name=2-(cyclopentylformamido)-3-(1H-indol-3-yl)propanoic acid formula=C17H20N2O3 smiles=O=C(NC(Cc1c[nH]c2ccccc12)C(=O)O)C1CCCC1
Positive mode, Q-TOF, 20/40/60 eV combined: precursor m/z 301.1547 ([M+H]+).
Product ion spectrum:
> 30 %: 188.072 / 159.093 / 205.098
5–30 %: 146.061 / 118.066 / 132.082 / 130.066 / 255.150
CCS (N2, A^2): 168.0
